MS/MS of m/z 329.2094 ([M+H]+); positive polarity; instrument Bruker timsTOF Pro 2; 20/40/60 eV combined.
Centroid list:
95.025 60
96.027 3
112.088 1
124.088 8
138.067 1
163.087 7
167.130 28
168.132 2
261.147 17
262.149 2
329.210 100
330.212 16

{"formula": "C17H24N6O", "smiles": "CC(C)c1nnc2n1CCN(C(=O)c1ccnn1C1CCCC1)C2"}
